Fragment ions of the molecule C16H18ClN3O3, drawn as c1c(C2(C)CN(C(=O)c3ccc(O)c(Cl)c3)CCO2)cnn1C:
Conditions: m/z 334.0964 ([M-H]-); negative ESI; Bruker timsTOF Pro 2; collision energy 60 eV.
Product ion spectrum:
m/z 97.9931 (I 39) (C5H3Cl-), m/z 124.9789 (I 32) (C6H2ClO-), m/z 125.9880 (I 1000), m/z 151.9908 (I 97) (C7H3ClNO-), m/z 153.9833 (I 73), m/z 166.0066 (I 41) (C8H5ClNO-), m/z 179.9864 (I 29) (C8H3ClNO2-), m/z 182.0017 (I 118) (C8H5ClNO2-), m/z 194.0014 (I 23) (C9H5ClNO2-), m/z 208.0172 (I 40) (C10H7ClNO2-)
